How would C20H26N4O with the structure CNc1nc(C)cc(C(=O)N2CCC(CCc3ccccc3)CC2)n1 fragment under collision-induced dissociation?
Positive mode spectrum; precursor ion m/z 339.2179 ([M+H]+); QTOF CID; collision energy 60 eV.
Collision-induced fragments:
78.035 6 C5H4N+
80.051 4 C5H6N+
81.046 52
91.055 8 C7H7+
95.061 100 C5H7N2+
97.077 6
105.046 3 C6H5N2+
122.073 31 C6H8N3+
124.088 13 C6H10N3+
150.103 2 C8H12N3+
CCS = 194.7
